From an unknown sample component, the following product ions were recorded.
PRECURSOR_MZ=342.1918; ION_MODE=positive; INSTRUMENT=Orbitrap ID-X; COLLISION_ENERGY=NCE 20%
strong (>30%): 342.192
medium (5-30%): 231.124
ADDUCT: [M+H]+
PRECURSOR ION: C18H24N5O2+
FORMULA: C18H23N5O2
RDBE: 10
GROUPS: amide; methoxy; secondary amine; benzene ring; piperidine
SMILES: C1CCNCC1C(=O)N1CCn2c(nnc2-c2ccc(OC)cc2)C1
NAME: 3-[3-(4-METHOXYPHENYL)-5H,6H,7H,8H-[1,2,4]TRIAZOLO[4,3-A]PYRAZINE-7-CARBONYL]PIPERIDINE
